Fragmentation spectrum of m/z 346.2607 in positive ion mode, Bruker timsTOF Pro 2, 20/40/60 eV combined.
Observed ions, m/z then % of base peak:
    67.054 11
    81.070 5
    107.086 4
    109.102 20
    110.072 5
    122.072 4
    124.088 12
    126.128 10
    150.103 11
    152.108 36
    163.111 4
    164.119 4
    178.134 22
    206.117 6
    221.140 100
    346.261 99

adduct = [M+H]+
formula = C19H31N5O
smiles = C(=O)(NC1CCCN(c2cc(C)nn2C)C1)N1CCC2CCCCC21
